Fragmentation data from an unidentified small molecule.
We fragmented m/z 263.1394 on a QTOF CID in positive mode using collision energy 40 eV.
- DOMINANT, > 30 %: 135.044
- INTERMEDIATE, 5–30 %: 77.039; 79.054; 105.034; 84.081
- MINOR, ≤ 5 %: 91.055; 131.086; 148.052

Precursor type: [M+H]+
Which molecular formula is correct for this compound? C14H18N2O3
Which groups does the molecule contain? amide, secondary amine, benzene ring
Annotation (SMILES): O=C(CNCC1CC1)NCc1cccc2c1OCO2
